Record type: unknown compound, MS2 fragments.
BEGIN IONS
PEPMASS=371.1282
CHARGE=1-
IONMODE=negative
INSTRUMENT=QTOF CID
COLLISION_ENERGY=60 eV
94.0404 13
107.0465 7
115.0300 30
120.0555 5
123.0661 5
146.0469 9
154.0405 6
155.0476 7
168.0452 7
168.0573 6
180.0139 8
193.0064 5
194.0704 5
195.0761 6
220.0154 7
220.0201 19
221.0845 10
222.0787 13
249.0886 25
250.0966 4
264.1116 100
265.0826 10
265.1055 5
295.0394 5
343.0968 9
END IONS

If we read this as [M-H]-, the neutral should be 371.1282 + 1.0073 = 372.1355 Da.
There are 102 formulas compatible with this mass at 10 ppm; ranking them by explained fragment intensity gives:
C18H21N4O3P +0.9 ppm, 99%
C17H20N6O2S -3.7 ppm, 99%
C16H24N2O6S -0.1 ppm, 98%
C17H17FN6O3 +2.3 ppm, 96%
Product-ion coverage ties C17H20N6O2S with C18H21N4O3P; formula assigned as C17H20N6O2S (-3.7 ppm, RDBE 11).
Interpreting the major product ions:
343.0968 C15H15N6O2S-, loss of ethylene (C2H4)
249.0886 C13H9N6-, loss of C4H10O2S
222.0787 C12H8N5-, loss of C5H11NO2S
220.0201 C9H6N3O2S-, loss of C8H13N3
193.0064 C8H5N2O2S-, loss of C9H14N4
123.0661 C5H7N4-, loss of C12H12N2O2S
120.0555 C6H6N3-, loss of C11H13N3O2S
115.0300 C7H3N2-, loss of C10H16N4O2S
94.0404 C4H4N3-, loss of C13H15N3O2S
Pretty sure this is Cn1c(CNc2ncnc3ccc(S(C)(=O)=O)cc23)nnc1C1CCC1 - formula checks out as C17H20N6O2S.
